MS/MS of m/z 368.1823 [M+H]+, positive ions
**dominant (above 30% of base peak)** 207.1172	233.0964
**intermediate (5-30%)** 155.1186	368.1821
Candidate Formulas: C10H25N9O4S (0.0 ppm), C15H27F2N3O3S (+2.5 ppm), C12H25F4N3O5 (+5.4 ppm), C14H27ClFN5O3 (-9.9 ppm); 56 CHNOPSFCl formulas within 10 ppm
Formula: C15H27F2N3O3S
Precursor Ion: C15H28F2N3O3S+
Fragments: 155.1186 C8H15N2O+
Groups: sulfonamide; urea; piperidine
Smiles: CS(=O)(=O)NCCC1CCCCN1C(=O)NC1CCC(F)(F)CC1
Instrument: Bruker timsTOF Pro 2
Collision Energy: 20 eV
Ccs: 185.2
